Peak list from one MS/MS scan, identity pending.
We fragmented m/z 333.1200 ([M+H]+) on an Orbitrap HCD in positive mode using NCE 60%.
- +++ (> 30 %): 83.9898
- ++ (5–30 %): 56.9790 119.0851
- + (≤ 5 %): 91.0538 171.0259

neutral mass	332.1129
precursor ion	C16H21N4S2+
fragments	119.0851 C9H11+; 56.9790 C2HS+
formula	C16H20N4S2
rdbe	9
groups	thioether, benzene ring
smiles	CCCSCc1nnc2sc(Cc3ccc(C)c(C)c3)nn12
